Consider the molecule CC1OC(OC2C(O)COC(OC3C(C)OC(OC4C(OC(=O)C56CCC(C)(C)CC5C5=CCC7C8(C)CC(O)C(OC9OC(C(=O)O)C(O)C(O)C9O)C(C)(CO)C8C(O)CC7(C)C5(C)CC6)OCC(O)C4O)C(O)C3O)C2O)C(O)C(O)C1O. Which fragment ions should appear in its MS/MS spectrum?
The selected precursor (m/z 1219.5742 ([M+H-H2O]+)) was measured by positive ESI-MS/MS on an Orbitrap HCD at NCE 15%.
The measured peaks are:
111.044: 28
225.075: 30
279.108: 47
293.124: 63
439.320: 27
451.321: 100
469.332: 97
645.365: 28
